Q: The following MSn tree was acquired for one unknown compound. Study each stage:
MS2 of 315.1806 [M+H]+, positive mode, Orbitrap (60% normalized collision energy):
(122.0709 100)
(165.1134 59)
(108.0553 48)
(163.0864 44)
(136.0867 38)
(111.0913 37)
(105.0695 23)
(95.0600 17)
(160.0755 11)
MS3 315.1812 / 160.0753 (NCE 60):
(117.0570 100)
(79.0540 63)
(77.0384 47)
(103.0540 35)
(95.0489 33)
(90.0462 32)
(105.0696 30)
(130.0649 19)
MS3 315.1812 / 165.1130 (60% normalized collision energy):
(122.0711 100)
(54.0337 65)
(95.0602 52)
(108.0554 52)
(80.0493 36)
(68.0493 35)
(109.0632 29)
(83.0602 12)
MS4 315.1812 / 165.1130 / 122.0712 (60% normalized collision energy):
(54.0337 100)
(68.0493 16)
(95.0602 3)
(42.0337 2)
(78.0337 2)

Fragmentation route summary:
C17H23N4O2+, minus C7H13N3O gives C10H10NO+
C17H23N4O2+, minus C9H10O2 gives C8H13N4+, minus C2H5N gives C6H8N3+
FORMULA: C17H22N4O2
SMILES: c1(C)cc(C)cc(OCC(=O)NN=Cc2cnn(CC)c2C)c1
